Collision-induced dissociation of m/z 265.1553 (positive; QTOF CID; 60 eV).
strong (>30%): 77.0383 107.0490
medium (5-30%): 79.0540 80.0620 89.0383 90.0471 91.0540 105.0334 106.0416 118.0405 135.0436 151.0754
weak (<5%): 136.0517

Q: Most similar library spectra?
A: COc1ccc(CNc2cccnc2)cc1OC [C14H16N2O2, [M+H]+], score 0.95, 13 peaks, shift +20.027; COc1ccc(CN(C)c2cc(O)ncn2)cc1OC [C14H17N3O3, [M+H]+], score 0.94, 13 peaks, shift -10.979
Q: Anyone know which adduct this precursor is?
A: [M+H]+
Q: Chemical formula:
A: C14H20N2O3
Q: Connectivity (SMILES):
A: COc1ccc(CNC(=O)NCC2CC2)cc1OC
